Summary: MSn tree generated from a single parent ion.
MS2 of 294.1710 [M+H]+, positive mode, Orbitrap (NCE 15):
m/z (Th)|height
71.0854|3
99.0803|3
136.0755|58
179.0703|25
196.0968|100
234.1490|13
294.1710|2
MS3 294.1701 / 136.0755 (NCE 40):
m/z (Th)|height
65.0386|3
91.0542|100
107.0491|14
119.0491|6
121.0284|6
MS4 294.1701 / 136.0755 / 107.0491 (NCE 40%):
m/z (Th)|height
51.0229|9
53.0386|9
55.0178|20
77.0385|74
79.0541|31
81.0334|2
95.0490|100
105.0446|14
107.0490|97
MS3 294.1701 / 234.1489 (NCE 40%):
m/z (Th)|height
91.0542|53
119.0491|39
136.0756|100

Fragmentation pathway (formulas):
C16H24NO4+, minus C8H14O3 gives C8H10NO+, minus CH3N gives C7H7O+
C16H24NO4+, minus C2H4O2 gives C14H20NO2+
Question: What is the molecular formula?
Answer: C16H23NO4
Question: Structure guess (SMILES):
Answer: CCCCCC(=O)NC(Cc1ccc(O)cc1)C(=O)OC
Question: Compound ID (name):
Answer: Defensamide
